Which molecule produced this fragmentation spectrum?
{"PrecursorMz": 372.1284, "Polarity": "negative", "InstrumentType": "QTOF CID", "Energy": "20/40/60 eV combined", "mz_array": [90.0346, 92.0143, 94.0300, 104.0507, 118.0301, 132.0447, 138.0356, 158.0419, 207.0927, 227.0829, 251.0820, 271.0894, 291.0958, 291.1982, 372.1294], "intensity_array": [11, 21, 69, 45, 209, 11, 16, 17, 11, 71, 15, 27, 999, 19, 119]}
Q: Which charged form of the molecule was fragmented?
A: [M-H]-
Q: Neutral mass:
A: 373.1350
Q: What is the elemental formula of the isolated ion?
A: C18H16F2N5O2-
Q: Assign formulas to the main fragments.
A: 291.0958 C15H13F2N2O2-, 227.0829 C13H11N2O2-, 118.0301 C7H4NO-, 104.0507 C7H6N-, 94.0300 C5H4NO-
Q: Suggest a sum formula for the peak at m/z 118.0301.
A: C7H4NO-
Q: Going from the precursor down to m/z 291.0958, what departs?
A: C3H3N3
Q: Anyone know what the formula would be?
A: C18H17F2N5O2
Q: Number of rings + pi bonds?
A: 12
Q: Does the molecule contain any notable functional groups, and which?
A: amide, benzene ring, pyridine
Q: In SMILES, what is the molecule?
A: c1ccc(OCC(F)F)nc1C(=O)N(Cc1ccccc1)Cc1c[nH]nn1
